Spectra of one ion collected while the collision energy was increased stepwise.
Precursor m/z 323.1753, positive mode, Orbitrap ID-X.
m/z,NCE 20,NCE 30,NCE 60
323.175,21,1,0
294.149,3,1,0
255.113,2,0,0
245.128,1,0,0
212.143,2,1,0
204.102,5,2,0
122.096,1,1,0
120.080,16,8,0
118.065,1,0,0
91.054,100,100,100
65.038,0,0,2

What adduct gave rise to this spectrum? [M+H]+. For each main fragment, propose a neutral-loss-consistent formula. 120.080 C8H10N+; 91.054 C7H7+. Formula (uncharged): C20H22N2O2. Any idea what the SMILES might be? Cc1cccc(C)c1NC(=O)C1CC(=O)N(Cc2ccccc2)C1.
